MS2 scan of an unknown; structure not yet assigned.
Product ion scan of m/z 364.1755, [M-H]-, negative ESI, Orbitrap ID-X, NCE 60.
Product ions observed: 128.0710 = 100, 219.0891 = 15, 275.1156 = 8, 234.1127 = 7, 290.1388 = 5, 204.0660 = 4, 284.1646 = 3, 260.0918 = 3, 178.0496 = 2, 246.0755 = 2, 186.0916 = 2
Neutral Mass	365.1838
Precursor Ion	C19H26NO6-
Formula	C19H27NO6
Smiles	CCC(C(=O)N1CCCCC1C(=O)O)c1cc(OC)c(OC)c(OC)c1
